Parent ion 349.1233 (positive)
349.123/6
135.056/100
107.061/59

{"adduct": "[M+H]+", "candidate_formulas": "C20H19F3S (+0.2 ppm), C18H16N6S (+0.9 ppm), C17H18ClFN4O (+2.0 ppm), C12H24ClF2N2O3P (-6.0 ppm), C12H27Cl2N2O3P (+6.9 ppm); 93 CHNOPSFCl formulas within 10 ppm", "formula": "C17H18ClFN4O", "groups": "amide, aniline nitrogen, benzene ring, piperazine, pyrimidine, aryl fluoride, aryl chloride", "smiles": "O=C(CCc1ncccn1)N1CCN(c2ccc(F)cc2Cl)CC1", "name": "1-[4-(2-chloro-4-fluorophenyl)piperazin-1-yl]-3-(pyrimidin-2-yl)propan-1-one", "instrument": "Bruker timsTOF Pro 2", "collision_energy": "stepped 20/40/60 eV", "ccs": "183.2"}
